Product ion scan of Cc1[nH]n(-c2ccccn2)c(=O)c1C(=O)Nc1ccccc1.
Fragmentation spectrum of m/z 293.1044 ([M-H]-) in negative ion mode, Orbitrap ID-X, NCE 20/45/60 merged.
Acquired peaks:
Large (> 30 %): m/z 92.0502 [C6H6N-],174.0670 [C9H8N3O-],293.1033 [C16H13N4O2-]
Medium (5–30 %): m/z 93.0455
